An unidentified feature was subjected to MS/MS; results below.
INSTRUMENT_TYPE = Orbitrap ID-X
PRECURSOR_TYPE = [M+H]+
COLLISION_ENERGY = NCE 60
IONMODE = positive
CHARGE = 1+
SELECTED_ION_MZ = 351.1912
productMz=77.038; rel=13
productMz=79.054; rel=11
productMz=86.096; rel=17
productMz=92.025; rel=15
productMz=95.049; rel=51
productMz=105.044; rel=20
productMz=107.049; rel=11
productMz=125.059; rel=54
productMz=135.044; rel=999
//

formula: C18H26N2O5
groups: ester, amide, methoxy, benzene ring
smiles: CC(C)CC(NC(=O)CCNC(=O)c1ccc(OC)cc1)C(=O)OC
